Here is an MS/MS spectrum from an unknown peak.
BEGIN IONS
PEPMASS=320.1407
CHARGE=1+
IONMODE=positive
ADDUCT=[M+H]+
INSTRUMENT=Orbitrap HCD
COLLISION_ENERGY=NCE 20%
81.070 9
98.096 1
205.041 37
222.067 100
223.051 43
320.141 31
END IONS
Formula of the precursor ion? C16H19FN3O3+
Annotate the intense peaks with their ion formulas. 222.067 C10H9FN3O2+, 205.041 C10H6FN2O2+, 81.070 C6H9+
Which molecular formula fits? C16H18FN3O3
Deduced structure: O=C(NC1CCC(O)CC1)c1nn(-c2ccccc2F)cc1O
